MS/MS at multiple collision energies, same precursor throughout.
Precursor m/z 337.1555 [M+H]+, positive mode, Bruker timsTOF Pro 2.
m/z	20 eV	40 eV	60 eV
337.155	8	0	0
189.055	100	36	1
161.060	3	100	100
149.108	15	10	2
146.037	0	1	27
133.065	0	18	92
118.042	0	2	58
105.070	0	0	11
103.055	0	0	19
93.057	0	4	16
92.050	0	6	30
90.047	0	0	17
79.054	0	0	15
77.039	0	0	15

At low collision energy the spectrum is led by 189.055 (C11H9O3+); at high energy, 161.060 (C10H9O2+) takes over.
1. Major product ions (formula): 189.055 C11H9O3+, 161.060 C10H9O2+, 149.108 C9H13N2+, 146.037 C9H6O2+, 133.065 C9H9O+, 118.042 C8H6O+, 105.070 C8H9+, 103.055 C8H7+
2. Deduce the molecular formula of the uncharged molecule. C20H20N2O3
3. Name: N-cyclopropyl-2-(6-methoxy-1-benzofuran-3-yl)-N-[(pyridin-3-yl)methyl]acetamide
4. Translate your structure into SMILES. COc1ccc2c(CC(=O)N(Cc3cccnc3)C3CC3)coc2c1
